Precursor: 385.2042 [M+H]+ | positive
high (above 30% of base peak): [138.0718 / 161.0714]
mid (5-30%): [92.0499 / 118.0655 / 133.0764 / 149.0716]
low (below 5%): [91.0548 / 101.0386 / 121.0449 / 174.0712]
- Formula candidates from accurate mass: C21H25FN4O2 (+2.0 ppm), C17H30F2O7 (+2.5 ppm), C16H28N6O3S (+6.7 ppm), C18H29FN4O2S (-6.8 ppm); 68 CHNOPSFCl formulas within 10 ppm
- Formula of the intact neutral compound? C21H25FN4O2
- Which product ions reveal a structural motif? 91.0548 = benzyl/tropylium
- Proposed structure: CN(C)C(CNC(=O)CCn1c(=O)n(C)c2ccccc21)c1cccc(F)c1
- Instrument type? Bruker timsTOF Pro 2
- Which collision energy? 60 eV
- Collision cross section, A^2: 187.1
